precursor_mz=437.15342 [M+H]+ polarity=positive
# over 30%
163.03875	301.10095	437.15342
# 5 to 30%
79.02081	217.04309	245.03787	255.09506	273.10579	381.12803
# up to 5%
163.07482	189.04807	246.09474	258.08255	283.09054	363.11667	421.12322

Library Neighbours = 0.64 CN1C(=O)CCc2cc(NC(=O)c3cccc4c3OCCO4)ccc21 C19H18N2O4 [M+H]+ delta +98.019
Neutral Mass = 436.1457
Candidate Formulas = C24H24N2O4S (+1.1 ppm), C21H31ClF2OS2 (-2.6 ppm), C21H22F2N2O6 (+3.6 ppm); 119 CHNOPSFCl formulas within 5 ppm
Formula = C24H24N2O4S
Fragments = 381.12803 C21H21N2O3S+, 363.11667 C21H19N2O2S+, 273.10579 C15H17N2OS+, 255.09506 C15H15N2S+, 245.03787 C12H9N2O2S+, 217.04309 C11H9N2OS+, 189.04807 C10H9N2S+, 163.03875 C9H7O3+
Groups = ketone; benzene ring; pyridine; thiophene
Smiles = CCc1c2c(nc3sc(C(=O)c4ccc5c(c4)OCCO5)c(N)c13)CC(C)(C)CC2=O
Instrument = Orbitrap ID-X
Collision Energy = merged NCE 20/60
